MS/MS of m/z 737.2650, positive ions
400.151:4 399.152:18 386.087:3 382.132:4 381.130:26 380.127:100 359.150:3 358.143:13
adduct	[2M+Na]+
neutral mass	357.1376
formula	C20H20FNO4
precursor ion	C40H40F2N2NaO8+
instrument	Bruker timsTOF Pro 2
collision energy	20 eV
ccs	260.5
